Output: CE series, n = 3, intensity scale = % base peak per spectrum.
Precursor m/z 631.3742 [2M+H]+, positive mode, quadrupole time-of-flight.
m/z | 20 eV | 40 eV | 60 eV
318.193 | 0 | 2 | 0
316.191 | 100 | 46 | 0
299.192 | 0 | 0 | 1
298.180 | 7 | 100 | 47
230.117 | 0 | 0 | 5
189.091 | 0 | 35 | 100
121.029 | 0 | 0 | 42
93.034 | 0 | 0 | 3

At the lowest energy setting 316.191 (C19H26NO3+) is the base peak; at the highest, 189.091 (C12H13O2+) is.
{"fragments": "316.191 C19H26NO3+, 298.180 C19H24NO2+, 189.091 C12H13O2+, 121.029 C7H5O2+", "formula": "C19H25NO3", "smiles": "O=C(c1cccc(OC2CCCC2)c1)N1CCC(O)(C2CC2)C1"}
